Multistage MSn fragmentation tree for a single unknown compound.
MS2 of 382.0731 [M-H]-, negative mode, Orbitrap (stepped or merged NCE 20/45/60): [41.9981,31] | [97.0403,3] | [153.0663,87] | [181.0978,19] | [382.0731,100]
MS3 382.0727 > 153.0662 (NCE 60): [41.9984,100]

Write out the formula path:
C17H18Cl2N3O3- -(C10H9Cl2NO)-> C7H9N2O2-
formula: C17H19Cl2N3O3
smiles: CC(C(=O)NCc1ccc(Cl)cc1Cl)N1C(=O)NC2(CCCC2)C1=O
